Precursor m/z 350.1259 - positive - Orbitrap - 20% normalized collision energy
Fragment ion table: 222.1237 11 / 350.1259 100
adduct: [M+H]+
formula: C17H20ClN3O3
precursor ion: C17H21ClN3O3+
fragments: 222.1237 C11H16N3O2+
groups: tertiary amine, benzene ring, pyrrolidine, aryl chloride
smiles: c1(Cl)ccc(OCCN2CC3COCC3(c3nnc(C)o3)C2)cc1
